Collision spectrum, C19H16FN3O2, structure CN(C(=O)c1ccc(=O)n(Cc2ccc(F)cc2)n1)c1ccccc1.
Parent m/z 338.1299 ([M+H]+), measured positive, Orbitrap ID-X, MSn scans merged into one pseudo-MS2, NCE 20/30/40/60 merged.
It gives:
57.0134 : 6
63.0228 : 3
83.0290 : 12
109.0446 : 100 = C7H6F+
249.0670 : 42
338.1297 : 24 = C19H17FN3O2+
